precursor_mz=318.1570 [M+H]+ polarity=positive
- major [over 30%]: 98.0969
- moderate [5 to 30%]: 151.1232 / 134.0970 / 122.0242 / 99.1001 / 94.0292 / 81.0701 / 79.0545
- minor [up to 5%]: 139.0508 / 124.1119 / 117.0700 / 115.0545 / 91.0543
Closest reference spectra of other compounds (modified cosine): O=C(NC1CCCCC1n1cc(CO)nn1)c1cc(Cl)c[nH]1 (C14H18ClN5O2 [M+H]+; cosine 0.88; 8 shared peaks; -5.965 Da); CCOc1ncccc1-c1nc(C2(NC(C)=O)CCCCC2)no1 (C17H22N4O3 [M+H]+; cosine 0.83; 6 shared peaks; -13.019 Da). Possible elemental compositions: C15H19N5O3 (+2.9 ppm), C9H21F2N5O5 (-4.3 ppm), C10H25F2N5S2 (-7.0 ppm); 32 CHNOPSFCl formulas within 10 ppm. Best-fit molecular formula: C15H19N5O3. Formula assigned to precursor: C15H20N5O3+. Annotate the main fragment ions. 122.0242 C6H4NO2+, 98.0969 C6H12N+, 94.0292 C5H4NO+, 81.0701 C6H9+, 79.0545 C6H7+. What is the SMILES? O=C(NC1CCCCC1n1cc(CO)nn1)c1ncccc1O. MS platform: Bruker timsTOF Pro 2. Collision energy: 40 eV. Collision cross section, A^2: 172.4.
